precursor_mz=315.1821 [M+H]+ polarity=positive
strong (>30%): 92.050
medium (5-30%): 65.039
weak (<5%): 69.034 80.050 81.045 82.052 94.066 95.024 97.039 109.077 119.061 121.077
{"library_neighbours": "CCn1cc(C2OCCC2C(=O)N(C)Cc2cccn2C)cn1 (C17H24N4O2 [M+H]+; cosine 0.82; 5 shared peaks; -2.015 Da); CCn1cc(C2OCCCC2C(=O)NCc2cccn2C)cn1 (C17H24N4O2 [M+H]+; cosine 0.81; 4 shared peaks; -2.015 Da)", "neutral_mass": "314.1743", "formula": "C17H22N4O2", "fragments": "119.061 C7H7N2+, 95.024 C4H3N2O+, 94.066 C6H8N+, 92.050 C6H6N+", "smiles": "CCn1nccc1C1OCCC1C(=O)N(C)Cc1cccnc1", "instrument": "Bruker timsTOF Pro 2", "collision_energy": "60 eV", "ccs": "167.6"}
